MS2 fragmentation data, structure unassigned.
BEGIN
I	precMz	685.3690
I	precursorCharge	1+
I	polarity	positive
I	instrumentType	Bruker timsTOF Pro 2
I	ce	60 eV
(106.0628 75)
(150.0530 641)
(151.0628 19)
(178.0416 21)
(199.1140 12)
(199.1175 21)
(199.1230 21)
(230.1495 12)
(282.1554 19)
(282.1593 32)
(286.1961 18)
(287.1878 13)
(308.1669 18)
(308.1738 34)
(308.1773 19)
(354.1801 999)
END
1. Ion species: [2M+Na]+
2. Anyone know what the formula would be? C18H25N3O3
3. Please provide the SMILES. Cc1cccc(N2CCN(C(=O)CN3CCCC3C(=O)O)CC2)c1
